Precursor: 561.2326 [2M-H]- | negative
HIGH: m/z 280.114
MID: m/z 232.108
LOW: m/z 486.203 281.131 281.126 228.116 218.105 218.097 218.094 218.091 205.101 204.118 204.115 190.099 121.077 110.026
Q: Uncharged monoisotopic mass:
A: 281.1198
Q: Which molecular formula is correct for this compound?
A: C13H19N3O2S
Q: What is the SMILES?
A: O=C(NCC1(O)CCSC1)c1[nH]nc2c1CCCC2
Q: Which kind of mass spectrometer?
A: Bruker timsTOF Pro 2
Q: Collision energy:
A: 20/40/60 eV combined
Q: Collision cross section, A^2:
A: 239.9
